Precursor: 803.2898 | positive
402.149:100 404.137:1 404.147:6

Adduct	[2M+H]+
Neutral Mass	401.1409
Formula	C20H23N3O4S
Instrument	Bruker timsTOF Pro 2
Collision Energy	20 eV
Ccs	271.5
